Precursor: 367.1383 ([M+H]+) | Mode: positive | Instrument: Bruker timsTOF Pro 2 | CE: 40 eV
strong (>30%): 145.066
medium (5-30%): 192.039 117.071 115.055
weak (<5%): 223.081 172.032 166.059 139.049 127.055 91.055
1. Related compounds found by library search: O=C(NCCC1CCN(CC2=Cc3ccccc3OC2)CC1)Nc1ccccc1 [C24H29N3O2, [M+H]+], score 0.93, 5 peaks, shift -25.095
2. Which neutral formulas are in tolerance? C17H17F3N4O2 (+1.8 ppm), C16H28Cl2N2OS (+3.0 ppm), C10H14F4N10O (+6.0 ppm), C12H20F2N6O3S (+6.7 ppm); 102 CHNOPSFCl formulas within 10 ppm
3. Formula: C17H17F3N4O2
4. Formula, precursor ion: C17H18F3N4O2+
5. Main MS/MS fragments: 192.039 C6H5F3N3O+; 166.059 C5H7F3N3+
6. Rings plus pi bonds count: 10
7. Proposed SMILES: CC(c1cc2ccccc2o1)N(C)C(=O)Nc1cnn(CC(F)(F)F)c1
